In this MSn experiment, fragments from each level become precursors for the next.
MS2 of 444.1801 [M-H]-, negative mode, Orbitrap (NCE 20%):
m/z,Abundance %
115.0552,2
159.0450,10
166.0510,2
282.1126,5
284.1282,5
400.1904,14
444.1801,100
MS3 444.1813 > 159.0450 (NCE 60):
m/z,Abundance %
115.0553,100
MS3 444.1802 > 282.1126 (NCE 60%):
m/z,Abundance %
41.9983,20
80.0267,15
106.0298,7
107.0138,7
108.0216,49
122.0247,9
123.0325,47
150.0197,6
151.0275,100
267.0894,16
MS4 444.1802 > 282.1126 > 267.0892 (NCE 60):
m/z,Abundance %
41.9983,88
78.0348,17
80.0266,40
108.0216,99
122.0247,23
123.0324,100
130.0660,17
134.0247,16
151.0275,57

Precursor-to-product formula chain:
C27H26NO5- -(C17H19NO3)-> C10H7O2-
C27H26NO5- -(C10H10O2)-> C17H16NO3- -(CH3)-> C16H13NO3-
{"formula": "C27H27NO5", "smiles": "COc1ccc(C(=O)NC2(C(=O)O)Cc3ccccc3C2)cc1OCCc1cccc(C)c1"}
